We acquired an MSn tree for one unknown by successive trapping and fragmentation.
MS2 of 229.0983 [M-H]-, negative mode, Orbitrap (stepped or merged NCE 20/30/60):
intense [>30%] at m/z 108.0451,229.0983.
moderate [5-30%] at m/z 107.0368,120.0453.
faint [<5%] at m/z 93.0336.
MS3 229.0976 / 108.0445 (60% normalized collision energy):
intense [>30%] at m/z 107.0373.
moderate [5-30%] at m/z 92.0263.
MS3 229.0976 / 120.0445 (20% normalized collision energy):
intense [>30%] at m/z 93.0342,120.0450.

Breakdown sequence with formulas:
C13H13N2O2-, minus C7H7NO gives C6H6NO-
{"formula": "C13H14N2O2", "class": "Benzenoids > Benzene and substituted derivatives > Diphenylmethanes", "smiles": "Nc1ccc(O)c(Cc2cc(N)ccc2O)c1", "name": "2,2'-Methylenebis(4-aminophenol)"}
